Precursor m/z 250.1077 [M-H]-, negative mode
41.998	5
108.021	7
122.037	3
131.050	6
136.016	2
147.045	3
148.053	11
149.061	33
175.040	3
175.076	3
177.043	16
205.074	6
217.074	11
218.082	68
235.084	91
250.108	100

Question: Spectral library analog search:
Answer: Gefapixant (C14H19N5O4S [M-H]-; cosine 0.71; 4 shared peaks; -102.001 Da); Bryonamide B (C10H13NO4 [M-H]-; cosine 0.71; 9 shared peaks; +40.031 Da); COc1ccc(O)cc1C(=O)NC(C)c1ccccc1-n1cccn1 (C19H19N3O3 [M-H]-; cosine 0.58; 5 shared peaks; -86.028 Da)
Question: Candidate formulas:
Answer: C8H18ClN5O2 (+0.3 ppm), C7H18N5O3P (+1.0 ppm), C13H17NO4 (-3.1 ppm); 5 CHNOPSFCl formulas within 5 ppm
Question: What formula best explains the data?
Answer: C13H17NO4
Question: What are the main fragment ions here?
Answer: 235.084 C12H13NO4-, 218.082 C12H12NO3-, 177.043 C9H7NO3-, 149.061 C9H9O2-, 148.053 C9H8O2-
Question: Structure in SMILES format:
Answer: OCCNC(=O)c1cc(CC=C)cc(OC)c1O
Question: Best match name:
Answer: Alibendol
Question: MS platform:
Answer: Orbitrap ID-X
Question: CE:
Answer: merged NCE 20/30/60
